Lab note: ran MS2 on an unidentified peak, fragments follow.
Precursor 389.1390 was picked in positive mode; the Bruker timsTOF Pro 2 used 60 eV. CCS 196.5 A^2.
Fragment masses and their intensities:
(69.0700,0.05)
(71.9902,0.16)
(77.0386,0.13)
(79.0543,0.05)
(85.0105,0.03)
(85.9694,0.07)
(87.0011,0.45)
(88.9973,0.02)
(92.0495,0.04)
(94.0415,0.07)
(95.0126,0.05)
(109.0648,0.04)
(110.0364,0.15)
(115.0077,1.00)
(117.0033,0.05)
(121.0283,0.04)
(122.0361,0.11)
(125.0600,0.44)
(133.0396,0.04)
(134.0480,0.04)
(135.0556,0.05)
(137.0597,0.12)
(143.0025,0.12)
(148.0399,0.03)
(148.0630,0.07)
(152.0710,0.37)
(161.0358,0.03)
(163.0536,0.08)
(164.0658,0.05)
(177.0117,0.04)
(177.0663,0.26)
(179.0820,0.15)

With [M+H]+ as the ion type, we get M = 389.1390 - 1.0073 = 388.1317.
Formula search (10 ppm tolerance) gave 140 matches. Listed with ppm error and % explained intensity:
C17H20N6O3S -0.1 ppm, 100%
C14H24ClF3N4OS +1.5 ppm, 95%
C12H21ClN10OS +2.1 ppm, 98%
C11H21N10O2PS +2.6 ppm, 98%
C17H20N6O3S (-0.1 ppm, RDBE 11) gives the best fit to the product ions.
Assign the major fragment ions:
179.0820 C9H11N2O2+, loss of C8H10N4OS
177.0663 C9H9N2O2+, loss of C8H12N4OS
125.0600 C7H9O2+, loss of C10H12N6OS
115.0077 C2H3N4S+, loss of C15H18N2O3
87.0011 C2H3N2S+, loss of C15H18N4O3
So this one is 1-cyclopentyl-5-({[3-(3,4-dimethoxyphenyl)-1,2,4-oxadiazol-5-yl]methyl}sulfanyl)-1H-1,2,3,4-tetrazole, C17H20N6O3S, with SMILES COc1ccc(-c2noc(CSc3nnnn3C3CCCC3)n2)cc1OC.
